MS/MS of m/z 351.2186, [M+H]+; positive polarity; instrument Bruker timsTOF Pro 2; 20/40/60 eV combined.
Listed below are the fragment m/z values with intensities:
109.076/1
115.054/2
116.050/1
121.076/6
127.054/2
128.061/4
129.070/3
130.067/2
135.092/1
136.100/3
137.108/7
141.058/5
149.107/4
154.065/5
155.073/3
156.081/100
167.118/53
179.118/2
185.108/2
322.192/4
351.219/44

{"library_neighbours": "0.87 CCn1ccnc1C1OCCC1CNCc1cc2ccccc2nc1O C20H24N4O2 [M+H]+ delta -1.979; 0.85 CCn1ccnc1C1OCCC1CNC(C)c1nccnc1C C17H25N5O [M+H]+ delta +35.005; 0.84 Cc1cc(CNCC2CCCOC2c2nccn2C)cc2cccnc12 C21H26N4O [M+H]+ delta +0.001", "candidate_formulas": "C21H26N4O (+1.9 ppm), C13H27F5N4O (+2.3 ppm), C15H31ClN4O3 (+8.2 ppm), C19H36Cl2O (-8.6 ppm); 27 CHNOPSFCl formulas within 10 ppm", "formula": "C21H26N4O", "groups": "secondary amine; benzene ring; pyridine; imidazole", "smiles": "C1COC(c2nccn2CC)C1CNCc1ccc2nc(C)ccc2c1"}
